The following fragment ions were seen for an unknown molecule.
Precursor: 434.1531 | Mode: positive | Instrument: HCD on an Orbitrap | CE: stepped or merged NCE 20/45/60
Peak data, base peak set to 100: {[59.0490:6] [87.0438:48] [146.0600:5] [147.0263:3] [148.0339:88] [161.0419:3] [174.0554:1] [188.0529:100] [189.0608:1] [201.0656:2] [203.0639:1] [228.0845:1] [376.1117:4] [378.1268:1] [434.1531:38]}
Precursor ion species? [M+H]+
Proposed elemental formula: C24H23N3O3S
Name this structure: PHT-7.3
Propose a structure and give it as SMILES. Cc1ccc(-c2csc(Cn3nc(CC4OCCCO4)c4ccccc4c3=O)n2)cc1
